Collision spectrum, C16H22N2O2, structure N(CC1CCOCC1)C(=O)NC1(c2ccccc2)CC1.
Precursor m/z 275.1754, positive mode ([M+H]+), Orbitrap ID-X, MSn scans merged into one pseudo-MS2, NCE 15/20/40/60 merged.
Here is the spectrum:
(56.0495 24) C3H6N+
(89.0385 6) C7H5+
(91.0542 20) C7H7+
(99.0804 6) C6H11O+
(104.0495 14) C7H6N+
(115.0543 26) C9H7+
(117.0699 18) C9H9+
(134.0963 100) C9H12N+
